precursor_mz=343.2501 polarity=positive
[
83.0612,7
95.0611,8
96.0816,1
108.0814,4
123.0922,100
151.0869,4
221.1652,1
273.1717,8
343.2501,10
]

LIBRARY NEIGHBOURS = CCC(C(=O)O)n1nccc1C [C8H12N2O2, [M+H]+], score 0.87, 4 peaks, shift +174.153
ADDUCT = [M+H]+
FORMULA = C20H30N4O
FRAGMENTS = 273.1717 C15H21N4O+, 151.0869 C8H11N2O+, 123.0922 C7H11N2+, 108.0814 C7H10N+, 83.0612 C4H7N2+
RDBE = 8
SMILES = CC(C)(NC(=O)c1cccc(NC(C)C(C)C)c1C)c1cnn(C)c1
INSTRUMENT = Bruker timsTOF Pro 2
COLLISION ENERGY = 20/40/60 eV combined
CCS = 201.8
